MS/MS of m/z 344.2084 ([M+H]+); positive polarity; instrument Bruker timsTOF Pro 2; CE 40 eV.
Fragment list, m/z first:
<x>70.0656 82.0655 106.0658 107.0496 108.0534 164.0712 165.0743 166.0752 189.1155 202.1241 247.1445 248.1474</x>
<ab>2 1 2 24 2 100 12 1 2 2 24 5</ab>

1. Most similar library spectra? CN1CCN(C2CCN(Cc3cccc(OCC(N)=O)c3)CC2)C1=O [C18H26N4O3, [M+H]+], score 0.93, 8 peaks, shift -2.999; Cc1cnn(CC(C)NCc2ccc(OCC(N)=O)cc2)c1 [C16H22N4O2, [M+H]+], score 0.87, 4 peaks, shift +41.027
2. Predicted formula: C18H25N5O2
3. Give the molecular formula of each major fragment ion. 247.1445 C14H19N2O2+, 164.0712 C9H10NO2+, 107.0496 C7H7O+
4. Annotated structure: Cc1nc(C)n(CC2CCCN2Cc2cccc(OCC(N)=O)c2)n1
